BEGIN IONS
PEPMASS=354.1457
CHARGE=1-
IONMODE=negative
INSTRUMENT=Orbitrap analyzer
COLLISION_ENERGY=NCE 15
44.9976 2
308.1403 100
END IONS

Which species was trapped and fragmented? [M+HCOO]-. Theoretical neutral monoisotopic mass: 309.1477. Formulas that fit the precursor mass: C18H19N3O2 (-0.7 ppm), C13H22F3N3S (-3.7 ppm), C15H20FN3O3 (-4.4 ppm); 14 CHNOPSFCl formulas within 5 ppm. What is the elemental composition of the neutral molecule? C18H19N3O2. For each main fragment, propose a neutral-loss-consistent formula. 308.1403 C18H18N3O2-. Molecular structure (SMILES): COc1cccc(CCNC(=O)Nc2c[nH]c3ccccc23)c1.
